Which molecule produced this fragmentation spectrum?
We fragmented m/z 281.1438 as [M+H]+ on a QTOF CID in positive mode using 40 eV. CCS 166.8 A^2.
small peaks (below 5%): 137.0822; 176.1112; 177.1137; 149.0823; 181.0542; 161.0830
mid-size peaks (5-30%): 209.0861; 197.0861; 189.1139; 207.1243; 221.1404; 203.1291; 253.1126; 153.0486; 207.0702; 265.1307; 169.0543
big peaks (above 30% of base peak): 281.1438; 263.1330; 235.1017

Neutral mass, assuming [M+H]+: 281.1438 - 1.0073 = 280.1365 Da.
Within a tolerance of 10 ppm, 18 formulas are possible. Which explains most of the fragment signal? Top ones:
C14H26Cl2O +1.6 ppm, 68%
C13H26ClO2P +2.2 ppm, 70%
C13H20N4OS +2.6 ppm, 98%
C12H22ClFN2O2 +4.1 ppm, 72%
C13H20N4OS (+2.6 ppm, RDBE 6) gives the best fit to the product ions.
Candidate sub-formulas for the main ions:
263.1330 C13H19N4S+, loss of water (H2O)
253.1126 C11H17N4OS+, loss of ethylene (C2H4)
235.1017 C11H15N4S+, loss of C2H6O
221.1404 C11H17N4O+, loss of C2H4S
209.0861 C9H13N4S+, loss of C4H8O
207.1243 C10H15N4O+, loss of C3H6S
203.1291 C11H15N4+, loss of C2H6OS
197.0861 C8H13N4S+, loss of C5H8O
189.1139 C10H13N4+, loss of C3H8OS
Give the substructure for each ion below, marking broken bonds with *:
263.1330 *CC1CCCN1c1cc(N2CCSCC2)ncn1
235.1017 *CCCN(*)c1cc(N2CCSCC2)ncn1
209.0861 *CN(*)c1cc(N2CCSCC2)ncn1
197.0861 *N(*)c1cc(N2CCSCC2)ncn1
The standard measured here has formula C13H20N4OS and structure OCC1CCCN1c1cc(N2CCSCC2)ncn1.
